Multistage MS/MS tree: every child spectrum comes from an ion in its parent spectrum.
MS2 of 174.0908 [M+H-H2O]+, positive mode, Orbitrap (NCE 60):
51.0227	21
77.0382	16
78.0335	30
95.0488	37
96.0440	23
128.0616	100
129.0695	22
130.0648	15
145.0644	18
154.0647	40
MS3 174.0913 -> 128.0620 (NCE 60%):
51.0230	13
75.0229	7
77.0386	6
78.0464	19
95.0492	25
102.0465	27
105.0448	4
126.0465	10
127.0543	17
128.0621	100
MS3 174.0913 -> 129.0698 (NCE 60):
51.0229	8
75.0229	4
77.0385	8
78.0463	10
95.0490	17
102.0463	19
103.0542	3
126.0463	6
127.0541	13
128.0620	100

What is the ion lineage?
C11H12NO+ -(CH4NO)-> C10H8+
C11H12NO+ -(CH3NO)-> C10H9+
Q: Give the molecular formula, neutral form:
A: C11H13NO2
Q: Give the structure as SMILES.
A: O=C(O)c1ccccc1N1CCCC1
